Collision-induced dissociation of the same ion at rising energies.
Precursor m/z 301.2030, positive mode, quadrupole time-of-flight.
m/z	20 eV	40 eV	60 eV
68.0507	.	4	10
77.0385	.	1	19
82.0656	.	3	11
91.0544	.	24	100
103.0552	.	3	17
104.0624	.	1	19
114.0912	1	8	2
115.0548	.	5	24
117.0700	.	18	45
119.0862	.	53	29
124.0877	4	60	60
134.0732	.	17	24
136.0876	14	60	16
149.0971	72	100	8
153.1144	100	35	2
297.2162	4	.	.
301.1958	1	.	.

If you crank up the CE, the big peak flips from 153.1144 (C7H13N4+) to 91.0544 (C7H7+).
{"adduct": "[M+H]+", "fragments": "153.1144 C7H13N4+; 149.0971 C10H13O+; 136.0876 C7H10N3+; 134.0732 C7H8N3+; 124.0877 C6H10N3+; 119.0862 C9H11+; 117.0700 C9H9+; 115.0548 C9H7+", "formula": "C17H24N4O", "smiles": "COc1ccc(C)cc1C(C)NCc1nnc(C2CC2)n1C", "name": "[(5-cyclopropyl-4-methyl-4H-1,2,4-triazol-3-yl)methyl][1-(2-methoxy-5-methylphenyl)ethyl]amine"}
